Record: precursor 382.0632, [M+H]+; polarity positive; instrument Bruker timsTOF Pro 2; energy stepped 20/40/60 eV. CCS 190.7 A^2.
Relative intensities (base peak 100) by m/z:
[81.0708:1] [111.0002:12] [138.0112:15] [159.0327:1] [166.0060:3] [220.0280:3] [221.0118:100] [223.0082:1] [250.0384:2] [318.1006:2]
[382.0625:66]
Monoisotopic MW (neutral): 381.0550. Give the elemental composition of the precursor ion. C16H17ClN3O4S+. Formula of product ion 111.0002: C6H4Cl+. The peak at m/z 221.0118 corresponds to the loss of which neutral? C6H11NO2S. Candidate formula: C16H16ClN3O4S. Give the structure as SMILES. O=C(c1nn(-c2cccc(Cl)c2)cc1O)N1CC(C2CS(=O)(=O)C2)C1.
